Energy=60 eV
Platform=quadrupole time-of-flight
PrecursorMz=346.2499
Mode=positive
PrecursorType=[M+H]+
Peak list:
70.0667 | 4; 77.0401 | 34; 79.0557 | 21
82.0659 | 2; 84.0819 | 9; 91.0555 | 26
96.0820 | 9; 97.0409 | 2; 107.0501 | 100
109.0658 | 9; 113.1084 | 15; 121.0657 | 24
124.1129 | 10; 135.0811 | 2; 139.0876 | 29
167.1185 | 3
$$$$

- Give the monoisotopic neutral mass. 345.2416
- Precursor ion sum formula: C20H32N3O2+
- What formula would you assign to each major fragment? 139.0876 C7H11N2O+, 107.0501 C7H7O+, 77.0401 C6H5+
- What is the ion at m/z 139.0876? C7H11N2O+
- Precursor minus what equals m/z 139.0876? C13H21NO
- Which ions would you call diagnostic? 91.0555 = benzyl/tropylium; 77.0401 = phenyl; 70.0667 = pyrrolinium (proline/pyrrolidine immonium)
- Deduce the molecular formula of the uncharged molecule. C20H31N3O2
- Ring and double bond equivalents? 7
- What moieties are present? tertiary amine, urea, benzene ring, pyrrolidine
- Candidate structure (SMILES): O(CC(C)C)c1ccccc1CNC(=O)N1CCC(N2CCCC2)C1
